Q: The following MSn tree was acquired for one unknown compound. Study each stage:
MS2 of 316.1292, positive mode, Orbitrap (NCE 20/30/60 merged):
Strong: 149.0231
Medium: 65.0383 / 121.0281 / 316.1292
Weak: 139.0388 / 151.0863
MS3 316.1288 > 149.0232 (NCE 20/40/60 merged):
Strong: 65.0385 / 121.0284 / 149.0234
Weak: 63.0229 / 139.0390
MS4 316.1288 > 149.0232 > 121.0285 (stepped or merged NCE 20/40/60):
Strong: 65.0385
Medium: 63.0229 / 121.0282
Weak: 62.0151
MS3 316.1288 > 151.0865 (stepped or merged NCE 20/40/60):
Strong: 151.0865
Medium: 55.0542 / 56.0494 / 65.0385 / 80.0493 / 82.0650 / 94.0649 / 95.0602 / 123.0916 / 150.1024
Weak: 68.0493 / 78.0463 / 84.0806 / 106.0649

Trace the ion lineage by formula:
C16H18N3O4+ -(C8H13N3O)-> C8H5O3+ -(CO)-> C7H5O2+
C16H18N3O4+ -(C8H7NO3)-> C8H11N2O+
What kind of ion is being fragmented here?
[M+H]+
From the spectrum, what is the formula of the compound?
C16H17N3O4
Tentative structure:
Nc1cc(C2CCN(C(=O)c3ccc4c(c3)OCO4)CC2)no1
What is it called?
3-[1-(2H-1,3-BENZODIOXOLE-5-CARBONYL)PIPERIDIN-4-YL]-1,2-OXAZOL-5-AMINE
